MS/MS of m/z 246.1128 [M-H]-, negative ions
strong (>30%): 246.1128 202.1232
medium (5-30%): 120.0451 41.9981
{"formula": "C14H17NO3", "fragments": "202.1232 C13H16NO-; 120.0451 C7H6NO-; 41.9981 CNO-", "diagnostic_ions": "41.9981 = cyanate", "groups": "carboxylic acid, amide, benzene ring, piperidine", "smiles": "c1ccccc1C(=O)N1CCCC(C)(C(=O)O)C1", "instrument": "Orbitrap ID-X", "collision_energy": "NCE 20/30/60 merged"}
